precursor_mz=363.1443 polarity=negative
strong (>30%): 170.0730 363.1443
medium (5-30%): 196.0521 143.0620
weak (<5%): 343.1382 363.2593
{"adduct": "[M-H]-", "formula": "C18H19F3N4O", "smiles": "CC1(C)C(C(F)(F)F)CCN1C(=O)Nc1cnc(-c2ccccc2)nc1", "instrument": "Bruker timsTOF Pro 2", "collision_energy": "20/40/60 eV combined", "ccs": "186.2"}
